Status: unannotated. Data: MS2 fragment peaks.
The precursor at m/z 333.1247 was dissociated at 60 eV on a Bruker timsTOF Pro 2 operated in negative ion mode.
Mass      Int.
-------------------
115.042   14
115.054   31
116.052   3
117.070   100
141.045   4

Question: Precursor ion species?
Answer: [M-H]-
Question: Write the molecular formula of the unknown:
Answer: C20H18N2O3
Question: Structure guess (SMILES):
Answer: N#CCc1cccc(C(=O)N2CC(C(=O)O)C(c3ccccc3)C2)c1
